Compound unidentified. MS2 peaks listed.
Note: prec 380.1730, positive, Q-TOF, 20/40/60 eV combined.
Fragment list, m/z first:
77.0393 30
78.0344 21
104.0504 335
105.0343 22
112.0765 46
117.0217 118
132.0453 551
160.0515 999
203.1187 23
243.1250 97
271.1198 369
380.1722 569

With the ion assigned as [M+H]+, the free molecule has mass 380.1730 - 1.0073 = 379.1657.
A 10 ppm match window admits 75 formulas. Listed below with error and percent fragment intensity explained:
C17H22FN5O4 +0.4 ppm, 100%
C18H26N3O4P -1.0 ppm, 100%
C20H21N5O3 +3.4 ppm, 100%
Candidate C20H21N5O3 preferred (+3.4 ppm, RDBE 13); candidates such as C17H22FN5O4 achieve the same coverage only with more heteroatom kinds.
Fragments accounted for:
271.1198 C14H15N4O2+, loss of C6H7NO
243.1250 C13H15N4O+, loss of C7H7NO2
160.0515 C8H6N3O+, loss of C12H16N2O2
132.0453 C8H6NO+, loss of C12H16N4O2
112.0765 C6H10NO+, loss of C14H12N4O2
104.0504 C7H6N+, loss of C13H16N4O3
Substructures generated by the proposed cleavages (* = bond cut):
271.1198 *C(=O)C1CCN(C(=O)c2ccc3c(c2)nnn3C)CC1
243.1250 *C1CCN(C(=O)c2ccc3c(c2)nnn3C)CC1
160.0515 *C(=O)c1ccc2c(c1)nnn2C
The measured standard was N-(2-hydroxyphenyl)-1-(1-methyl-1H-1,2,3-benzotriazole-5-carbonyl)piperidine-4-carboxamide (C20H21N5O3), SMILES n1nn(C)c2ccc(C(=O)N3CCC(C(=O)Nc4ccccc4O)CC3)cc12.
